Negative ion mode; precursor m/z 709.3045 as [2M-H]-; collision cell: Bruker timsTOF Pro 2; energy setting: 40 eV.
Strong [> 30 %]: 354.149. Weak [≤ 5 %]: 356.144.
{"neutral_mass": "355.1566", "formula": "C16H25N3O4S", "rdbe": "6"}
